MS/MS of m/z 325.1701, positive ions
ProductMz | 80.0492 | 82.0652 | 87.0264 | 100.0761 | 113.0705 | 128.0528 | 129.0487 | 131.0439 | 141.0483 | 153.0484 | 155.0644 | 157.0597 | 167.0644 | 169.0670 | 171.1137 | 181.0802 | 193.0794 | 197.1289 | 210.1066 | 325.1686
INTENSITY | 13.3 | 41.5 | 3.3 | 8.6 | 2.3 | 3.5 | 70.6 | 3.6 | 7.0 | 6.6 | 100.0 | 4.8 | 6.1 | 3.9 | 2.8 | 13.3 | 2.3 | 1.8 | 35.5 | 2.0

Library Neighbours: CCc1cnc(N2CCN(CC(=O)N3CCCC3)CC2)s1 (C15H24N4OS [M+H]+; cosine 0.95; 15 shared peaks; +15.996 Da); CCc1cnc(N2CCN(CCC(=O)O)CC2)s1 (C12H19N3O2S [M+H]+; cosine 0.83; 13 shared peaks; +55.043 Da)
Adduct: [M+H]+
Formula: C15H24N4O2S
Groups: amide; tertiary amine; piperazine; morpholine; thiazole
Smiles: Cc1nc(N2CCN(CC(=O)N3CCOCC3)CC2)sc1C
Name: 2-[4-(4,5-dimethyl-1,3-thiazol-2-yl)piperazin-1-yl]-1-(morpholin-4-yl)ethan-1-one
Instrument: Bruker timsTOF Pro 2
Collision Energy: 40 eV
Ccs: 178.3
